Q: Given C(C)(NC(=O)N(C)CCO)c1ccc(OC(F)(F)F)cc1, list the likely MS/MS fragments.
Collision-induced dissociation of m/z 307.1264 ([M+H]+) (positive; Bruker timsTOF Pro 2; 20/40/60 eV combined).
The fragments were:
mz:76.076 ab:100 C3H10NO+; mz:103.055 ab:97 C8H7+; mz:189.053 ab:87 C9H8F3O+; mz:77.039 ab:45 C6H5+; mz:123.061 ab:9; mz:307.127 ab:8 C13H18F3N2O3+
CCS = 170.6
